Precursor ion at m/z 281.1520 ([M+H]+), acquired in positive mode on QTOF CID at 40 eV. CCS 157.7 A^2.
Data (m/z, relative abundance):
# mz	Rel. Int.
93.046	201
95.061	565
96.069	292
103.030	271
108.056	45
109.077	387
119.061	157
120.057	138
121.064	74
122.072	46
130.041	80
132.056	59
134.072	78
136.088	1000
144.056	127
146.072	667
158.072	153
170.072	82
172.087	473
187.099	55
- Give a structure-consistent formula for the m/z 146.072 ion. C8H8N3+
- Identify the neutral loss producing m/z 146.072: C7H9N3
- Candidate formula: C15H16N6
- Rings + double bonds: 11
- Groups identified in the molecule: aniline nitrogen; nitrile; pyridine; piperazine
- Deduced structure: c1(N2CCN(c3cccc(C#N)n3)CC2)nccnc1C
